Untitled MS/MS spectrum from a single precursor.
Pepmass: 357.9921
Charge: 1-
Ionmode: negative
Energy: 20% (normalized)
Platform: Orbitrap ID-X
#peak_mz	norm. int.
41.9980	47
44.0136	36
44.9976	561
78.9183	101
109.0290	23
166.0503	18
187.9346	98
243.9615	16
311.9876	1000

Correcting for [M+HCOO]-, the parent compound comes out at 357.9921 - 44.9982 = 312.9939 Da.
Allowing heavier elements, C12H12BrNO4 fits at -3.4 ppm (RDBE 7).
Which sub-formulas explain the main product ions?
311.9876 C12H11BrNO4-, loss of formic acid from the adduct (CH2O2)
187.9346 C5H3BrNO2-, loss of C8H10O4
78.9183 Br-, loss of C13H13NO6; bromide
44.0136 CH2NO-, loss of C12H11BrO5
41.9980 CNO-, loss of C12H13BrO5; cyanate
Which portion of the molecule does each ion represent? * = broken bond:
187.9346 *NC(=O)c1ccc(Br)o1
It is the C12H12BrNO4 compound drawn as O=C(NCCC(O)c1ccco1)c1ccc(Br)o1.
